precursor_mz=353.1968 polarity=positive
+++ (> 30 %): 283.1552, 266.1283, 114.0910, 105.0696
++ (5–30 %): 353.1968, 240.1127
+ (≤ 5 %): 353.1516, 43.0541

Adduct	[M+H]+
Neutral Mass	352.1899
Candidate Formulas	C17H28ClF3N2 (+0.6 ppm), C20H24N4O2 (-1.1 ppm), C11H26FN8O2P (-1.5 ppm), C14H30Cl2N6 (-3.9 ppm), C17H25FN4O3 (-4.4 ppm); 20 CHNOPSFCl formulas within 5 ppm
Formula	C20H24N4O2
Smiles	O=c1n(Cc2cccc(C)c2)c2cccnc2n1CCNC(=O)C(C)C
Name	2-METHYL-N-(2-{1-[(3-METHYLPHENYL)METHYL]-2-OXO-1H,2H,3H-IMIDAZO[4,5-B]PYRIDIN-3-YL}ETHYL)PROPANAMIDE
Instrument	Orbitrap ID-X
Collision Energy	30% (normalized)
